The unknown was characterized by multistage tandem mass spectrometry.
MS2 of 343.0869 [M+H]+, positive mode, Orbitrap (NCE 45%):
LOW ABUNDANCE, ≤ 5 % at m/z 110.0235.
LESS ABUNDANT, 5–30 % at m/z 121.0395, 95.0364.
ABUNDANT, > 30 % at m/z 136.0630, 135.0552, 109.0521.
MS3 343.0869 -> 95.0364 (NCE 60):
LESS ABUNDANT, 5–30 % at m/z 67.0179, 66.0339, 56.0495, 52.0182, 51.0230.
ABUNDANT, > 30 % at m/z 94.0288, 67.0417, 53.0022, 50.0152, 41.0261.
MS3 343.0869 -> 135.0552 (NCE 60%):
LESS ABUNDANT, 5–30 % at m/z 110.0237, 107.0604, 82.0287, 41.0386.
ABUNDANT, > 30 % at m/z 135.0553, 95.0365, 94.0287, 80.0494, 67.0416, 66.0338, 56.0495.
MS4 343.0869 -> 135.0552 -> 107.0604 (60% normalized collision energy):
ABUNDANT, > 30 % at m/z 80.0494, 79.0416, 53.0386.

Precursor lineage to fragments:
C16H15N4O3S+ -(C11H10N3O2S)-> C5H5NO+
C16H15N4O3S+ -(C9H8N2O2S)-> C7H7N2O+ -(CO)-> C6H7N2+
Which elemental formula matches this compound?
C16H14N4O3S
Proposed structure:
c1(-n2cc(S(=O)(=O)N3CCOc4ccncc43)cn2)ccccc1
